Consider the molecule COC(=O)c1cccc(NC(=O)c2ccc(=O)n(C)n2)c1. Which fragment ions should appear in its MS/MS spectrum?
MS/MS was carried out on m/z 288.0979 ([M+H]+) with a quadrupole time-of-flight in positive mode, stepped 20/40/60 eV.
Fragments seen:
strong (>30%): 137.035 [C6H5N2O2+]
medium (5-30%): 94.005 95.013 109.029 109.040 [C5H5N2O+] 256.072 [C13H10N3O3+]
weak (<5%): 80.013 [C4H2NO+]
